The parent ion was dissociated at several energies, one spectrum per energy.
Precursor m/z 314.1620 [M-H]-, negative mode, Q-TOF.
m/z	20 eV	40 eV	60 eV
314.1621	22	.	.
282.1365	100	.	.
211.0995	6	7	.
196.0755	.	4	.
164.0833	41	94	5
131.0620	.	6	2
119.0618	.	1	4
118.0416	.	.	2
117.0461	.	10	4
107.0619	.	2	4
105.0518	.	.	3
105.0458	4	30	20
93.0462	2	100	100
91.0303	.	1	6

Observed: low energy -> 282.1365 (C15H16N5O-) base peak; high energy -> 93.0462 (C5H5N2-) base peak.
Top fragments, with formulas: 282.1365 C15H16N5O-, 164.0833 C8H10N3O-, 105.0458 C6H5N2-, 93.0462 C5H5N2-. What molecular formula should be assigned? C16H21N5O2. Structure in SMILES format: CCNC(=O)c1ccc(N2CC(OC)CC2c2ncc[nH]2)nc1.
